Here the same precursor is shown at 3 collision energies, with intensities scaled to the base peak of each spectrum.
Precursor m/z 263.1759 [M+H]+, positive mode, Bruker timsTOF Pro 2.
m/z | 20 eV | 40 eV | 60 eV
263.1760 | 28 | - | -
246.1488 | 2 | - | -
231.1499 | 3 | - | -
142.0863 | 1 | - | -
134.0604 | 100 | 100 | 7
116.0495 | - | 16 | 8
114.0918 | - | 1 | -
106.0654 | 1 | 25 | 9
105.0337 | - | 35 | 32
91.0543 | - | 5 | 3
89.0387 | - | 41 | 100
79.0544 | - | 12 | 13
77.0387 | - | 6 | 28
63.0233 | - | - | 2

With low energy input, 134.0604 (C8H8NO+) is the prominent product ion; with high energy input, 89.0387 (C7H5+) is.
Candidate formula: C15H22N2O2. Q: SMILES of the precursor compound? COCC1CCCN(C(=O)c2ccc(CN)cc2)C1.
